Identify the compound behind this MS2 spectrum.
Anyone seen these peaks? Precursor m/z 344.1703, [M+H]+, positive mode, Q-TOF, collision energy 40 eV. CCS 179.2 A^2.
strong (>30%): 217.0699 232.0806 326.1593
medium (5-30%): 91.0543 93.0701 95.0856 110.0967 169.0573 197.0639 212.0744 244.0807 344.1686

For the [M+H]+ case the neutral comes to 344.1703 - 1.0073 = 343.1630 Da.
Mass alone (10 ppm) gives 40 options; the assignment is C15H20F3N5O, error +3.0 ppm, RDBE 7.
Reading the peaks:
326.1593 C15H19F3N5+, loss of water (H2O)
244.0807 C9H9F3N5+, loss of C6H12O
232.0806 C8H9F3N5+, loss of C7H12O
217.0699 C8H8F3N4+, loss of C7H13NO
212.0744 C8H8F2N5+, loss of C7H13FO
110.0967 C7H12N+, loss of C8H9F3N4O
95.0856 C7H11+, loss of C8H10F3N5O
93.0701 C7H9+, loss of C8H12F3N5O
91.0543 C7H7+, loss of C8H14F3N5O
Result: 1-({[7,8-dimethyl-3-(trifluoromethyl)-[1,2,4]triazolo[4,3-b]pyridazin-6-yl]amino}methyl)cyclohexan-1-ol | C15H20F3N5O | Cc1c(NCC2(O)CCCCC2)nn2c(C(F)(F)F)nnc2c1C
